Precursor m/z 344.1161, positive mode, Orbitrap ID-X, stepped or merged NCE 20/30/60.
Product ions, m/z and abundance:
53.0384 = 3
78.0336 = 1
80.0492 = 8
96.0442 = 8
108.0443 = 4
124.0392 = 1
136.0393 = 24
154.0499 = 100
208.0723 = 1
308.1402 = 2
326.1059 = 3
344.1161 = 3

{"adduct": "[M+H]+", "formula": "C18H18ClN3O2", "groups": "amide, aniline nitrogen, benzene ring, pyridine, aryl chloride", "smiles": "Cn1cccc(C(=O)N2CCN(C3CC3)c3ccc(Cl)cc32)c1=O"}
